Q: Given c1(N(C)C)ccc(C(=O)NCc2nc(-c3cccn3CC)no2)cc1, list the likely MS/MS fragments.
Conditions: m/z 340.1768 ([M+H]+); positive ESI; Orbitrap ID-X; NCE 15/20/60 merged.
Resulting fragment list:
MAJOR (over 30%): 148.075 / 205.097
MODERATE (5 to 30%): 120.080
MINOR (up to 5%): 42.034 / 79.054 / 105.057
